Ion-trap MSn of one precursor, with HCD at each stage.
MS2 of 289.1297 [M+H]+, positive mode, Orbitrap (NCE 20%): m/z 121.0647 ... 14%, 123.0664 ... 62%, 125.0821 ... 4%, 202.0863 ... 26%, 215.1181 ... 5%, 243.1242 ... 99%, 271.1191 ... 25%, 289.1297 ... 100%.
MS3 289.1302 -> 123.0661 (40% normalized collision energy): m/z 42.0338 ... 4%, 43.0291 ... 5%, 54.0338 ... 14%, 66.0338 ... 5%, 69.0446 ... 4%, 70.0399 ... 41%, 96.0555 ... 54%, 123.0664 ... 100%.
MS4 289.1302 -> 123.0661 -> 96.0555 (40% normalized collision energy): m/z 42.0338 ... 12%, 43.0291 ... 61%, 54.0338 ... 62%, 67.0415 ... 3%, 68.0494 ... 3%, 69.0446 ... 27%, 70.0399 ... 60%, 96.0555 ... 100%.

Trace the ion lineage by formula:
C14H17N4O3+ -(C9H10O3)-> C5H7N4+ -(CHN)-> C4H6N3+
formula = C14H16N4O3
smiles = COc1cccc(C(O)C(=O)N2CCn3cnnc3C2)c1
